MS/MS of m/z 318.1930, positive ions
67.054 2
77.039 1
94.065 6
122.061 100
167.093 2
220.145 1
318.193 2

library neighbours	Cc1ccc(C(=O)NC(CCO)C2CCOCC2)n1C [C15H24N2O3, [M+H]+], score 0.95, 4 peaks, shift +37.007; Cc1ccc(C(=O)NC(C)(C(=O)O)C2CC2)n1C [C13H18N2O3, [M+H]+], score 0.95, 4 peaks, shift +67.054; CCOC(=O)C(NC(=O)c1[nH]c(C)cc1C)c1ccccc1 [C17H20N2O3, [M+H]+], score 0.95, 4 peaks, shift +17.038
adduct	[M+H]+
neutral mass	317.1852
formula	C16H23N5O2
smiles	CCc1nc(CN2CCN(C(=O)c3ccc(C)n3C)CC2)no1
instrument	Bruker timsTOF Pro 2
collision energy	20/40/60 eV combined
ccs	182.1
